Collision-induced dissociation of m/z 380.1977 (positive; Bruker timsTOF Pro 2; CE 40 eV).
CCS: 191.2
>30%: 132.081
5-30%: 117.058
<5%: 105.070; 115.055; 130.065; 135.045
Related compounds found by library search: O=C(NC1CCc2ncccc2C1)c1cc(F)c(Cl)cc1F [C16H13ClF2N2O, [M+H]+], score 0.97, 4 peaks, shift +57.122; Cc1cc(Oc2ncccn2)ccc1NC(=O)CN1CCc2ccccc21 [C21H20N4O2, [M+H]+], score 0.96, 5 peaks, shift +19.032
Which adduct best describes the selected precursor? [M+H]+
Write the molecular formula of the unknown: C22H25N3O3
Formula, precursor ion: C22H26N3O3+
Major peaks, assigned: 132.081 C9H10N+; 117.058 C8H7N+
How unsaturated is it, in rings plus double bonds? 12
Deduced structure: COc1cccc(C(=O)N2CCN(C(=O)CN3CCc4ccccc43)CC2)c1
